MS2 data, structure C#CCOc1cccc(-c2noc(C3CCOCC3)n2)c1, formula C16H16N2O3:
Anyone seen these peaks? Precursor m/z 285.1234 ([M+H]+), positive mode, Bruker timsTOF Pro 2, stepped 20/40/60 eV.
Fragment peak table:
s 30-100%: 85.065 [C5H9O+] | m 5-30%: 67.055 [C5H7+],113.060,173.071 [C10H9N2O+],285.124 [C16H17N2O3+] | w 0-5%: 65.039 [C5H5+],77.039 [C6H5+],103.054 [C8H7+],134.048 [C7H6N2O+]
